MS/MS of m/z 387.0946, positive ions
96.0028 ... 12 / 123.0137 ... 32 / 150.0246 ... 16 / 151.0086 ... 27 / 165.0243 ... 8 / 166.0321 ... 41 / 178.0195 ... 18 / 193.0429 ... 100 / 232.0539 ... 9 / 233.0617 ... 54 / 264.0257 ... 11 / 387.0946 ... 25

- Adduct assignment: [M+H]+
- Possible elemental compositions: C18H18N4O2S2 (+0.5 ppm), C14H23FO7S2 (+1.0 ppm), C10H22F3N2O6PS (-3.9 ppm); 95 CHNOPSFCl formulas within 5 ppm
- Identify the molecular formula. C18H18N4O2S2
- To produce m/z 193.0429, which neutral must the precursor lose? C9H10N2OS
- Proposed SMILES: COc1ccc2c(c1)SCC(NNC1=Nc3ccc(OC)cc3SC1)=N2
- Instrument: Orbitrap ID-X, MSn scans merged into one pseudo-MS2
- Energy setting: merged NCE 20/30/40/60
